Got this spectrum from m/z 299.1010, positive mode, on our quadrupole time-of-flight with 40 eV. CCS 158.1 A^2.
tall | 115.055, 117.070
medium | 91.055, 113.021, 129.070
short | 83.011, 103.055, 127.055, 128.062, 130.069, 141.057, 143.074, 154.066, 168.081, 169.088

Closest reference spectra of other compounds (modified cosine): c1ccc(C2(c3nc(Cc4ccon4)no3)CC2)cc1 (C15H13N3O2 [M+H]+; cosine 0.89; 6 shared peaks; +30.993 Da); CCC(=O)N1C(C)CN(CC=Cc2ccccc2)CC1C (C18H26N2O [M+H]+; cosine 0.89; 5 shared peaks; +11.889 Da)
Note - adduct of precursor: [M+H]+
Formula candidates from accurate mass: C14H13F3N2O2 (+2.7 ppm), C12H18N4OS2 (+5.1 ppm), C8H16ClFN6O3 (-6.4 ppm), C9H11F5N6 (-9.4 ppm); 45 CHNOPSFCl formulas within 10 ppm
Based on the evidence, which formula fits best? C14H13F3N2O2
Precursor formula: C14H14F3N2O2+
Annotate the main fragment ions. 117.070 C9H9+, 115.055 C9H7+, 113.021 C3H4F3O+, 91.055 C7H7+
Which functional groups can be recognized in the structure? benzene ring, trifluoromethyl
Which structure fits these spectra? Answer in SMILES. FC(F)(F)COCc1noc(C2(c3ccccc3)CC2)n1
